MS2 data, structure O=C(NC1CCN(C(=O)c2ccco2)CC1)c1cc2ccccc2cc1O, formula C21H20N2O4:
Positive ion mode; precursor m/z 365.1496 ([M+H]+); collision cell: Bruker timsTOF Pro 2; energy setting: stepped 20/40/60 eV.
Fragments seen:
> 30 %: 115.0547 171.0446
5–30 %: 95.0131 195.1135 365.1501
≤ 5 %: 143.0494 178.0867
Collision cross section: 184.1
